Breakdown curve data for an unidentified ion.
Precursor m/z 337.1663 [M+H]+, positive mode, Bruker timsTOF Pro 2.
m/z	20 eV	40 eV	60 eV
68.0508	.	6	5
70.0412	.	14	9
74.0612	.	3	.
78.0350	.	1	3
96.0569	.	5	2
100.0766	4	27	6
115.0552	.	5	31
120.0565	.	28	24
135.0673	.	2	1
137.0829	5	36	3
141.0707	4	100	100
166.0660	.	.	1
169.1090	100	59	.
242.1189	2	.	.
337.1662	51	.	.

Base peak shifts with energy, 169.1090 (C7H13N4O+) first, then 141.0707 (C11H9+) at the top of the ramp.
- Which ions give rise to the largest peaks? 169.1090 C7H13N4O+; 141.0707 C11H9+; 137.0829 C6H9N4+; 120.0565 C6H6N3+; 100.0766 C5H10NO+; 70.0412 C2H4N3+
- What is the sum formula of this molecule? C19H20N4O2
- Report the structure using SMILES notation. COC1CC(c2ncn[nH]2)N(C(=O)Cc2ccc3ccccc3c2)C1
